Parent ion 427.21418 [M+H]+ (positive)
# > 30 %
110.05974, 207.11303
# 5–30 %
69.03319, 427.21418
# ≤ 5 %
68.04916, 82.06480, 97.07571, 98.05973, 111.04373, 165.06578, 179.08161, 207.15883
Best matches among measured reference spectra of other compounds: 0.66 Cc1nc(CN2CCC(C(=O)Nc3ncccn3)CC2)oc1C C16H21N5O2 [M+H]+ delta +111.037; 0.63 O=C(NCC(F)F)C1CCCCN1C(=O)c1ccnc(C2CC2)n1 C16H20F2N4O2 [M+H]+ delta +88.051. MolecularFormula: C23H27FN4O3. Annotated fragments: 207.11303 C11H15N2O2+; 82.06480 C5H8N+; 69.03319 C4H5O+. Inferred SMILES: Cc1nc2n(c(=O)c1CCN1CCC(c3noc4cc(F)ccc34)CC1)CCCC2O. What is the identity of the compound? Paliperidone. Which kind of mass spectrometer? Orbitrap ID-X. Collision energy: NCE 20/45/60 merged.
